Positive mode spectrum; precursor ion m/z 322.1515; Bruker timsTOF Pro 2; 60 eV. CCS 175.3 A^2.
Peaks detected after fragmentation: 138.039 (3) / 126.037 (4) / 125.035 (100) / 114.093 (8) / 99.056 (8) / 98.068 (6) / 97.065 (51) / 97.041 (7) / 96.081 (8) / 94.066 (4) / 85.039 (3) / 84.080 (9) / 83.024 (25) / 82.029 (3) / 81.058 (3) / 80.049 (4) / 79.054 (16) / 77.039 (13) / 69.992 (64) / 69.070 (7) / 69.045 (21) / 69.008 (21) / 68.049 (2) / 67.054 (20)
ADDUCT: [M+H]+
PRECURSOR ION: C14H20N5O4+
FORMULA: C14H19N5O4
GROUPS: urea
SMILES: Cc1noc(C(NC(=O)Nc2cc(C)on2)C2CCOCC2)n1
